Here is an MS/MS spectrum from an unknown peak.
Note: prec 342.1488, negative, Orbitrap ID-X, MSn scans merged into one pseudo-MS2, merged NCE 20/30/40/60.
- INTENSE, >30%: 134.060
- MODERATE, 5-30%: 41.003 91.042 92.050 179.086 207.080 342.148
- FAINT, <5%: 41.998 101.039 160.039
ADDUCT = [M-H]-
NEUTRAL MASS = 343.1572
FORMULA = C23H21NO2
GROUPS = amide; ketone; benzene ring
SMILES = c1(CCc2ccccc2C(=O)Nc2cccc(C(C)=O)c2)ccccc1
